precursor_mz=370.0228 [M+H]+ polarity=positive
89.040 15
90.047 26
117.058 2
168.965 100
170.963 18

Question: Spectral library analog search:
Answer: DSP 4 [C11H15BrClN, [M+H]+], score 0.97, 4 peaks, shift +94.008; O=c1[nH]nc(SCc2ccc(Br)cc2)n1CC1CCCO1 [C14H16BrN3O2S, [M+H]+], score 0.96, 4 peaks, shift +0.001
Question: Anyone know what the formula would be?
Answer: C14H16BrN3O2S
Question: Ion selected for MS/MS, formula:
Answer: C14H17BrN3O2S+
Question: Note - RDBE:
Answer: 8
Question: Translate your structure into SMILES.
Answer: O=c1[nH]nc(SCc2ccccc2Br)n1CC1CCCO1
Question: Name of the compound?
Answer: 3-{[(2-bromophenyl)methyl]sulfanyl}-4-[(oxolan-2-yl)methyl]-4,5-dihydro-1H-1,2,4-triazol-5-one
Question: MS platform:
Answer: Bruker timsTOF Pro 2
Question: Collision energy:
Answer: 60 eV
Question: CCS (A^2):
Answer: 169.1
